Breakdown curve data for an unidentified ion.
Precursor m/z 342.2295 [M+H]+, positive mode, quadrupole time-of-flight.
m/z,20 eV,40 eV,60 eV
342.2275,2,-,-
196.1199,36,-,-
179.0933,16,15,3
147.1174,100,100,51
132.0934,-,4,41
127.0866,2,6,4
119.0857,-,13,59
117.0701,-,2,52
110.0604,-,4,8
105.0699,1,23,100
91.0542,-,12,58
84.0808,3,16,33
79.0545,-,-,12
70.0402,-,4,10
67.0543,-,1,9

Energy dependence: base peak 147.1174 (C11H15+) at low CE -> 105.0699 (C8H9+) at high CE.
1. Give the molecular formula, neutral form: C19H27N5O
2. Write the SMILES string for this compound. CC(C)c1ccc(C(C)NC(=O)N2CCC(n3cncn3)CC2)cc1
